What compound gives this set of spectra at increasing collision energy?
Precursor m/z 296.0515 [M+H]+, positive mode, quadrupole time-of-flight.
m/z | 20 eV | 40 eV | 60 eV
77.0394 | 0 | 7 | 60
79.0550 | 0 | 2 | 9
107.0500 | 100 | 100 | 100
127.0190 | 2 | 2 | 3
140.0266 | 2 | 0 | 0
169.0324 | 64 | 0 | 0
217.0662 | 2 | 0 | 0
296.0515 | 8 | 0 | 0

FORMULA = C14H14ClNO2S
SMILES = CS(=O)(=O)c1ccc(CNc2ccccc2Cl)cc1
